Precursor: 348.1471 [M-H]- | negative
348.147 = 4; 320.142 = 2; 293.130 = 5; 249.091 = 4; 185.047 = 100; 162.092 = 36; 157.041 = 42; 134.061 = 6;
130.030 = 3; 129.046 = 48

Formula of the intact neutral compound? C19H19N5O2
Fragment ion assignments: 185.047 C9H5N4O-, 162.092 C10H12NO-, 134.061 C8H8NO-
Identify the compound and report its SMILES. O=C(Cc1ccc(-n2cnnn2)cc1)N(c1ccccc1)C1CCOC1
Instrument: Bruker timsTOF Pro 2
Which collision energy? 20 eV
CCS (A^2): 190.3
